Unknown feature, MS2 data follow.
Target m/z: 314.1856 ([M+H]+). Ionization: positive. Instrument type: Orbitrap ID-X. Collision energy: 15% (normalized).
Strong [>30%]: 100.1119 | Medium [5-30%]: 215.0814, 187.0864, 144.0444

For [M+H]+ the neutral molecule weighs 314.1856 - 1.0073 = 313.1783.
For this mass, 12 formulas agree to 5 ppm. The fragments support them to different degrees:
C10H27N5O4S -0.2 ppm, 96%
C8H21F2N9O2 -1.0 ppm, 96%
C18H23N3O2 -2.2 ppm, 100%
C9H25FN7O2P -2.6 ppm, 100%
C10H25ClFN7O -3.2 ppm, 96%
Equal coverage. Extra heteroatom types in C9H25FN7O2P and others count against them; C18H23N3O2 stands (-2.2 ppm, RDBE 9).
Fragment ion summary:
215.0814 C12H11N2O2+, loss of C6H13N
187.0864 C11H11N2O+, loss of C7H13NO
144.0444 C9H6NO+, loss of C9H18N2O
100.1119 C6H14N+, loss of C12H10N2O2
Pieces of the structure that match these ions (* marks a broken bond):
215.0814 *C(=O)C(C)NC(=O)c1cc2ccccn2c1
187.0864 *C(C)NC(=O)c1cc2ccccn2c1
144.0444 *C(=O)c1cc2ccccn2c1
100.1119 *N1CCCCC1C
Formula C18H23N3O2 - structure CC(NC(=O)c1cc2ccccn2c1)C(=O)N1CCCCC1C.
